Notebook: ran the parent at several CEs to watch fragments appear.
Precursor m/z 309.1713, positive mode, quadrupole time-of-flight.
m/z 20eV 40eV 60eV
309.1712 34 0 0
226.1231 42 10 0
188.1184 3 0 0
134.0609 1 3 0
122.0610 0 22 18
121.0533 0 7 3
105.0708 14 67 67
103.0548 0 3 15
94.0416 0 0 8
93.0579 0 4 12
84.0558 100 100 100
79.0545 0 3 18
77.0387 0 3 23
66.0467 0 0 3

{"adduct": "[M+H]+", "fragments": "226.1231 C15H16NO+; 122.0610 C7H8NO+; 105.0708 C8H9+; 103.0548 C8H7+; 93.0579 C6H7N+; 84.0558 C3H6N3+; 79.0545 C6H7+; 77.0387 C6H5+", "formula": "C18H20N4O", "smiles": "c1ccc(NCc2nncn2C)cc1OCc1ccccc1C"}
